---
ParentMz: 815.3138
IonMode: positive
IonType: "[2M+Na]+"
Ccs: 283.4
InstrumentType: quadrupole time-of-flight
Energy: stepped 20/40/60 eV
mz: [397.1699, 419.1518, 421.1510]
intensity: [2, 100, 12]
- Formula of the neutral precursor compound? C21H24N4O2S
- What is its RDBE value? 12
